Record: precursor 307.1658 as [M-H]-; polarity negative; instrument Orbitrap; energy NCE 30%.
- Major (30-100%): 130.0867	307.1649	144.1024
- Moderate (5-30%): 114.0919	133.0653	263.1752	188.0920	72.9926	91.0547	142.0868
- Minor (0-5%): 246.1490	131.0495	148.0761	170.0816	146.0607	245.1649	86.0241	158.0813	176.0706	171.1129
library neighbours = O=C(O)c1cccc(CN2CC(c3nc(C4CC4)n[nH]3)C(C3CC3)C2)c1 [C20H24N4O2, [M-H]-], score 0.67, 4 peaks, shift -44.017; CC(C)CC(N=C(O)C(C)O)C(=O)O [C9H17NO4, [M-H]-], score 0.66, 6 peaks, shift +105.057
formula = C16H24N2O4
neutral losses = CO2 (carbon dioxide) to 263.1752
class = Peptidomimetics / Hybrid peptides
np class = Amino acids and Peptides > Small peptides
groups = carboxylic acid; amide; alcohol; primary amine; benzene ring
smiles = CC(C)CC(NC(=O)C(O)C(N)Cc1ccccc1)C(=O)O
name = Bestatin
main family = Streptomycetaceae
